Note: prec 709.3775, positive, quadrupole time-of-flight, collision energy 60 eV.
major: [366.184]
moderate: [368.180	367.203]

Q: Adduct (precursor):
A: [2M+Na]+
Q: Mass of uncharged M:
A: 343.1930
Q: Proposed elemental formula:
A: C16H29N3O3S
